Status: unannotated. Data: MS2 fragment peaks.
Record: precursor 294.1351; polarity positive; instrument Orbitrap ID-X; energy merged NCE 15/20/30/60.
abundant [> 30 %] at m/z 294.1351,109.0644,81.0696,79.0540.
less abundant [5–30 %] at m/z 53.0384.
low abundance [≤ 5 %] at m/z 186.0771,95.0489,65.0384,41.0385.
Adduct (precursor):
[M+H]+
Exact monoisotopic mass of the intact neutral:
293.1277
Give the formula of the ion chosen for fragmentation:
C16H16N5O+
Write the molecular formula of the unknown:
C16H15N5O
Can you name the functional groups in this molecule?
amide; nitrile; pyridine; pyrazole
Can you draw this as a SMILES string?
CC1=C(C(=O)Nc2cnn(-c3ncccc3C#N)c2)CCC1
